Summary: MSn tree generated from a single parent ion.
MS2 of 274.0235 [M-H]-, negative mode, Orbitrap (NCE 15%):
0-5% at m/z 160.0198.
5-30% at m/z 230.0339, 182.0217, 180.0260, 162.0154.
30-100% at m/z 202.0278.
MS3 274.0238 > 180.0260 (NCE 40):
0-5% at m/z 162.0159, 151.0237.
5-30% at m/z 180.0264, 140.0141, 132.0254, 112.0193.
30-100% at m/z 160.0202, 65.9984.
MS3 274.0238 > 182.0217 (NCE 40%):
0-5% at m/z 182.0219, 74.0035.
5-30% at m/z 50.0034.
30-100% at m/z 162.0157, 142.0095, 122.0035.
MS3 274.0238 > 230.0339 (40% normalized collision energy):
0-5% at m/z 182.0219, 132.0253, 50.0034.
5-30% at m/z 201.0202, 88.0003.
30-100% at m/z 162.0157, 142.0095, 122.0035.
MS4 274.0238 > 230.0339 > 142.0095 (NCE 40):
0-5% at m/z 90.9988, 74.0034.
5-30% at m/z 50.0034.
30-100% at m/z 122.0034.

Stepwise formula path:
C10H4F4N3O2- -(CO2)-> C9H4F4N3-
Formula: C10H5F4N3O2
Smiles: O=C(O)c1nnn(-c2ccc(F)cc2)c1C(F)(F)F
